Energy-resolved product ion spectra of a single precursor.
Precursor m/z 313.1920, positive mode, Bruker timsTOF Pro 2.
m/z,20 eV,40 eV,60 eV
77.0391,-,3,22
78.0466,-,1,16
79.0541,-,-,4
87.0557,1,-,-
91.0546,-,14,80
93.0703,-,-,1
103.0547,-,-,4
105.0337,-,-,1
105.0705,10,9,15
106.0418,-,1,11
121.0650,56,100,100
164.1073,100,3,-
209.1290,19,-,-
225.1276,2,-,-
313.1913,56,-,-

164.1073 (C10H14NO+) dominates at low energy and 121.0650 (C8H9O+) at high energy.
Q: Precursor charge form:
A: [M+H]+
Q: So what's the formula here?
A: C19H24N2O2
Q: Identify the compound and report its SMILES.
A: COc1cccc(CN(C)CC(=O)NC(C)c2ccccc2)c1
Q: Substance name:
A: 2-{[(3-methoxyphenyl)methyl](methyl)amino}-N-(1-phenylethyl)acetamide
